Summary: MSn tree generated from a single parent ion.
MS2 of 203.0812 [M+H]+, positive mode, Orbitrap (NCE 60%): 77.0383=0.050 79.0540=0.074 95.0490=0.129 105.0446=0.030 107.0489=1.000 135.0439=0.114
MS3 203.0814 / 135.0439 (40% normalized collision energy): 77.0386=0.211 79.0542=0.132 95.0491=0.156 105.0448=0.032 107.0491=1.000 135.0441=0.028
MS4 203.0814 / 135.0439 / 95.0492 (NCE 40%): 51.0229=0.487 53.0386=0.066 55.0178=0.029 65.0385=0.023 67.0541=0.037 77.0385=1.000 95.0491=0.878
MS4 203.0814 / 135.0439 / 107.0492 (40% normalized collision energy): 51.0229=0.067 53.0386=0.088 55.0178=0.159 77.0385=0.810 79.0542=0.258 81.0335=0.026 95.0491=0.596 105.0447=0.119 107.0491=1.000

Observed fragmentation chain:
C11H11N2O2+, minus C3H4N2 gives C8H7O2+, minus C2O gives C6H7O+
C11H11N2O2+, minus C3H4N2 gives C8H7O2+, minus CO gives C7H7O+
FORMULA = C11H10N2O2
SMILES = C(c1ccc(C(=O)O)cc1)n1ccnc1
